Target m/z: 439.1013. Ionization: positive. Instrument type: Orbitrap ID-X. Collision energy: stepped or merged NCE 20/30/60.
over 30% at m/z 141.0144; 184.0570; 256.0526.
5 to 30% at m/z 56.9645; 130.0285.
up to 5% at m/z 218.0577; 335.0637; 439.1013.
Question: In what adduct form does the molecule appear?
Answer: [M+H]+
Question: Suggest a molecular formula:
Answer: C24H17ClF2N2O2
Question: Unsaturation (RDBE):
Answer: 16
Question: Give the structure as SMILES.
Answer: Cc1cc(C23c4ccccc4C(=O)N2CCN3C(=O)c2ccc(F)c(F)c2)ccc1Cl
Question: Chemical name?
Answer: (R)-VU 6008667
